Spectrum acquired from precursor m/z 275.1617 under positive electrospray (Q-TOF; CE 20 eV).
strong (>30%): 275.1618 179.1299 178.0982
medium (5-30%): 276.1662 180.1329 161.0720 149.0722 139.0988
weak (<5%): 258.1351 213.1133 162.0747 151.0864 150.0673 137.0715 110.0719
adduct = [M+H]+
neutral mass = 274.1542
precursor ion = C13H19N6O+
neutral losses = H3N (ammonia) to 258.1351
formula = C13H18N6O
rdbe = 8
groups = phenol; tertiary amine; pyrrolidine
smiles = CCc1nc(CN2CCCC2c2ccc(O)nn2)n[nH]1
